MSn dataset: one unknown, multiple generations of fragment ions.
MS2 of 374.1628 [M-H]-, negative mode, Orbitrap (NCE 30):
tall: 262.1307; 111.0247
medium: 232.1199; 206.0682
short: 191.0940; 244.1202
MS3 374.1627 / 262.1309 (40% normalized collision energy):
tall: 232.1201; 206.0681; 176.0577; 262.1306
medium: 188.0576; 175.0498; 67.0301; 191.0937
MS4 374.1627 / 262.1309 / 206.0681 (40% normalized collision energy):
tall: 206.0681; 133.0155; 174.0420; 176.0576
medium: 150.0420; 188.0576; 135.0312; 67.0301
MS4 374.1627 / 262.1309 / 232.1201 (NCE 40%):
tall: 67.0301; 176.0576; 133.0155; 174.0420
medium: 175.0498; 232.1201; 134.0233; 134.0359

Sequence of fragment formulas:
C18H21FN5O3-, minus C6H5FO gives C12H16N5O2-, minus C4H8 gives C8H8N5O2-
C18H21FN5O3-, minus C6H5FO gives C12H16N5O2-, minus CH2O gives C11H14N5O-
{"formula": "C18H22FN5O3", "smiles": "CC(C)(C)n1ncc2c(=O)[nH]c(NCC(O)COc3ccc(F)cc3)nc21"}
